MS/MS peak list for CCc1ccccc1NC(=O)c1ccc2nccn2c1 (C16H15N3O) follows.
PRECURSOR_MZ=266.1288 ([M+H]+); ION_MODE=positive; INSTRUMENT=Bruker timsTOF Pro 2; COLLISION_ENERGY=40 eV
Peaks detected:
78.034 24
95.061 8
117.045 57 C7H5N2+
118.053 100 C7H6N2+
119.061 65 C7H7N2+
120.082 5 C8H10N+
145.041 8 C8H5N2O+
147.056 17 C8H7N2O+
180.081 5
208.088 11 C13H10N3+
222.103 45 C14H12N3+
233.095 13 C15H11N3+
234.100 7
238.098 7 C14H12N3O+
250.097 6 C15H12N3O+
266.129 34 C16H16N3O+
CCS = 165.1
